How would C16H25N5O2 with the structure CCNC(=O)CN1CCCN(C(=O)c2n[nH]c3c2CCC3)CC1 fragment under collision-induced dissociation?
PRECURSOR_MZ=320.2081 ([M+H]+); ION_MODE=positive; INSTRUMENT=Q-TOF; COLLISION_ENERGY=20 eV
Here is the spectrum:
113.1078 = 9; 143.1184 = 4; 186.1606 = 11; 192.1139 = 20; 204.1131 = 10; 247.1557 = 36; 275.1509 = 5; 320.2087 = 100
Collision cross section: 179.8
